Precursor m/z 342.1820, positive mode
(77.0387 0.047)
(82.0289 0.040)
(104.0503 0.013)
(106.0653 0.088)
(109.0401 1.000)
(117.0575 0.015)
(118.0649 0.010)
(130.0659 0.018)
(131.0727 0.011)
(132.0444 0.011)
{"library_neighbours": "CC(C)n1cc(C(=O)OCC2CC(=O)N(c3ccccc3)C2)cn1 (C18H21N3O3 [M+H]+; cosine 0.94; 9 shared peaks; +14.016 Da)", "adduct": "[M+H]+", "formula": "C19H23N3O3", "diagnostic_ions": "77.0387 = phenyl", "smiles": "Cc1c(C(=O)OCC2CC(=O)N(c3ccccc3)C2)cnn1C(C)C", "name": "(5-oxo-1-phenylpyrrolidin-3-yl)methyl 5-methyl-1-(propan-2-yl)-1H-pyrazole-4-carboxylate", "instrument": "Bruker timsTOF Pro 2", "collision_energy": "60 eV", "ccs": "172.7"}
